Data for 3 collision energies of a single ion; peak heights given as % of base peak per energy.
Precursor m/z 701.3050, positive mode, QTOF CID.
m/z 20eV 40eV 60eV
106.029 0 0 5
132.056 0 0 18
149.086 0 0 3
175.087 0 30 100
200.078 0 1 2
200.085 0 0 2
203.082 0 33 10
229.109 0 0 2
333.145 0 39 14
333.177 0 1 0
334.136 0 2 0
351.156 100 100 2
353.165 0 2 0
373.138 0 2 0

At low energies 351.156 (C18H19N6O2+) dominates the spectrum; 175.087 (C10H11N2O+) does so at high energies.
Which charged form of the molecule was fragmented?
[2M+H]+
Give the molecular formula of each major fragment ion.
351.156 C18H19N6O2+; 333.145 C18H17N6O+; 203.082 C11H11N2O2+; 175.087 C10H11N2O+; 132.056 C7H6N3+
Top-ranked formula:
C18H18N6O2
Assigned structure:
O=C(NCc1nnc2ccccn12)C1CCCN1C(=O)c1ccccn1
